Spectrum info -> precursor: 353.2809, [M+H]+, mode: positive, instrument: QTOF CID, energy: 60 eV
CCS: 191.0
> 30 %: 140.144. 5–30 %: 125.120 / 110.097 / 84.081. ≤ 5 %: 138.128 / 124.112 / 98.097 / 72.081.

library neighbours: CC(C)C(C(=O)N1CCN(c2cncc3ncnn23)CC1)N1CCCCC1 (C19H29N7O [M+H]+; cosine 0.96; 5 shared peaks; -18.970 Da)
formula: C20H36N2O3
smiles: CCOC1CC(NC(=O)C(C(C)C)N2CCCCC2)C12CCOCC2
